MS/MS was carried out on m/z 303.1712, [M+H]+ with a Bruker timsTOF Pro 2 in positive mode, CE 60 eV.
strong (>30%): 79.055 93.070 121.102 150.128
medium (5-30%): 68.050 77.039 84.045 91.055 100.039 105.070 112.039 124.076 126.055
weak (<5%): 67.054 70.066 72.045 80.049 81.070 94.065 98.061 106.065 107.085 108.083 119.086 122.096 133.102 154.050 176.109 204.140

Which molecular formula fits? C17H22N2O3. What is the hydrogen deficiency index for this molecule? 8. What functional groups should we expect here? amide; imide; pyrrolidine. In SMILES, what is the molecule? O=C(CCN1C(=O)CCC1=O)N1CC2C3C=CC(CC3)C2C1.
